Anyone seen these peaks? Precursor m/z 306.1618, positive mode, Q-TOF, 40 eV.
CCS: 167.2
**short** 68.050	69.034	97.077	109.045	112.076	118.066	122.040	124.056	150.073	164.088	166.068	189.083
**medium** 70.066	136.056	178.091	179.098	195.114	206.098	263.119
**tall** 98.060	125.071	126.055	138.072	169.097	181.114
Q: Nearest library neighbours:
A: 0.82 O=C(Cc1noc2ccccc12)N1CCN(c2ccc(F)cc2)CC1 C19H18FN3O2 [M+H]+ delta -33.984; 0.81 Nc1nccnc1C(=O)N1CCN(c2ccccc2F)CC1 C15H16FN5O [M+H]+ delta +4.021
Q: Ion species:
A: [M+H]+
Q: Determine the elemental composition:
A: C16H20FN3O2
Q: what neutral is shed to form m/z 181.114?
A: C6H7NO2
Q: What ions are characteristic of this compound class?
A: 70.066 = pyrrolinium (proline/pyrrolidine immonium)
Q: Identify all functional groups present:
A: amide, lactam, aniline nitrogen, benzene ring, piperazine, aryl fluoride
Q: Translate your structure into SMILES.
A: CN1CCC(C(=O)N2CCN(c3ccc(F)cc3)CC2)C1=O
